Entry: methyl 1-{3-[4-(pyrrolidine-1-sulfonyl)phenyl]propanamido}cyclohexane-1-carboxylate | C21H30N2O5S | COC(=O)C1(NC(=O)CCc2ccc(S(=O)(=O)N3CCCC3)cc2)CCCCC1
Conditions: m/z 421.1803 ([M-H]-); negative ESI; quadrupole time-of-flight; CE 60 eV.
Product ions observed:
255.128 ... 999 | 255.122 ... 372 | 194.001 ... 257 | 152.071 ... 188 [C8H10NO2-] | 271.120 ... 183 | 210.061 ... 157 [C10H12NO2S-] | 203.052 ... 124 | 147.043 ... 121 | 134.029 ... 82 [C4H8NO2S-] | 154.010 ... 71 [C7H6O2S-] | 194.006 ... 62 | 134.026 ... 49
